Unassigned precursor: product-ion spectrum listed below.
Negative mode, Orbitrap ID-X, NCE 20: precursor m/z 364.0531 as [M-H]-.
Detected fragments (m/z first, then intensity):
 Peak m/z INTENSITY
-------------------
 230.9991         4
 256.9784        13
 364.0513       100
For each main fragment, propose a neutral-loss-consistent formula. 256.9784 C9H6ClN2O3S-; 230.9991 C8H8ClN2O2S-
MolecularFormula: C16H16ClN3O3S
To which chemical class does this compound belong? Diazanaphthalenes / Benzodiazines
Deduced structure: Cc1ccccc1N1C(=O)c2cc(S(N)(=O)=O)c(Cl)cc2NC1C
Known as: BIDD:GT0410
